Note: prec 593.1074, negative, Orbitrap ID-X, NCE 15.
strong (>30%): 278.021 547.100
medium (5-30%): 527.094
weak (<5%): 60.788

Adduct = [M+HCOO]-
Neutral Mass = 548.1095
Formula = C23H16F8N4O3
Neutral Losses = CH2O2 (formic acid from the adduct) to 547.100
Smiles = CNC(=O)c1cc(Oc2ccc(NC(=O)Nc3cc(C(F)(C(F)(F)F)C(F)(F)F)ccc3F)cc2)ccn1
Name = APS6-45
